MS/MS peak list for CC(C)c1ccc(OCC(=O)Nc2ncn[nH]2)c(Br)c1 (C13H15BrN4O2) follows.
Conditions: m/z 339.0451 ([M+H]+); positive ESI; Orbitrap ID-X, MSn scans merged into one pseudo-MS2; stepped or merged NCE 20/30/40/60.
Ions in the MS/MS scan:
| m/z | rel. int. |
|---|---|
| 42.034 | 40 |
| 43.029 | 83 |
| 55.029 | 63 |
| 57.032 | 41 |
| 69.045 | 33 |
| 84.043 | 760 |
| 85.051 | 485 |
| 91.054 | 33 |
| 97.051 | 746 |
| 105.070 | 42 |
| 111.030 | 149 |
| 117.070 | 47 |
| 120.093 | 28 |
| 125.046 | 417 |
| 126.054 | 372 |
| 184.960 | 85 |
| 227.007 | 170 |
| 296.998 | 28 |
| 321.034 | 39 |
| 339.045 | 999 |
